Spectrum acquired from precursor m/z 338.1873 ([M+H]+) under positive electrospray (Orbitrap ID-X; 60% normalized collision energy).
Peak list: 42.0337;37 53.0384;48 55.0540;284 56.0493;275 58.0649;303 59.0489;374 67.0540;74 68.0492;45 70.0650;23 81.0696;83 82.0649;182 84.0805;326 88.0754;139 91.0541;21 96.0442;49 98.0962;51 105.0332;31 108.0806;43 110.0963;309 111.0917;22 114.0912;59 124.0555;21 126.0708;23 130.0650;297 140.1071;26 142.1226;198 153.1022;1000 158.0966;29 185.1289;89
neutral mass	337.1802
formula	C17H24FN3O3
rdbe	7
smiles	COCCN1CCC(NC(=O)C(=O)Nc2ccc(C)cc2F)CC1
